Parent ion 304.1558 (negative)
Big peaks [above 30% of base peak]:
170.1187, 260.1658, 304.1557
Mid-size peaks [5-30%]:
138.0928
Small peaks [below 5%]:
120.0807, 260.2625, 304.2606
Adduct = [M-H]-
Candidate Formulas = C17H23NO4 (+1.2 ppm), C14H24FNO5 (-2.5 ppm), C10H20FN7O3 (+6.3 ppm), C15H20FN5O (-6.9 ppm); 18 CHNOPSFCl formulas within 10 ppm
Formula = C17H23NO4
Precursor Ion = C17H22NO4-
Smiles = COC(C(=O)NCc1ccc(C(=O)O)cc1)C1CCCCC1
Instrument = Bruker timsTOF Pro 2
Collision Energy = 20/40/60 eV combined
Ccs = 191.0
